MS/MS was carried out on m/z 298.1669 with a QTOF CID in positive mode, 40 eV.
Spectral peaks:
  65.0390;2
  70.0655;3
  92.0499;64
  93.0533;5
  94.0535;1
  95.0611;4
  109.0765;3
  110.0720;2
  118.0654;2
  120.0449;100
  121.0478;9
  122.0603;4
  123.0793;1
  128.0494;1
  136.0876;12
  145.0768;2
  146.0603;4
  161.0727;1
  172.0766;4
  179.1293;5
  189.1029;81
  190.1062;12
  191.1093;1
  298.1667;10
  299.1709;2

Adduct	[M+H]+
Formula	C16H19N5O
Smiles	c1ccnc(C)c1C(=O)N1CCN(c2ccnc(C)n2)CC1
